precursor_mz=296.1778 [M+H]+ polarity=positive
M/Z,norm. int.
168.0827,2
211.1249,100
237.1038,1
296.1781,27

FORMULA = C15H22FN3O2
FRAGMENTS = 211.1249 C11H16FN2O+
NAME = (2S)-2-amino-1-[4-(4-fluoro-2-methoxyphenyl)piperazin-1-yl]butan-1-one
SMILES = CCC(N)C(=O)N1CCN(c2ccc(F)cc2OC)CC1
INSTRUMENT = Bruker timsTOF Pro 2
COLLISION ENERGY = 20 eV
